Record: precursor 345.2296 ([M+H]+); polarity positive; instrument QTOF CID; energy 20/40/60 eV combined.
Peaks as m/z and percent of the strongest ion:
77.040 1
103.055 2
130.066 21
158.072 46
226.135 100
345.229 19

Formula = C19H28N4O2
Name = 2-[({[1-cyclopentyl-3-(pyridin-2-yl)-1H-pyrazol-4-yl]methyl}amino)methyl]-1-methoxypropan-2-ol
Smiles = COCC(C)(O)CNCc1cn(C2CCCC2)nc1-c1ccccn1
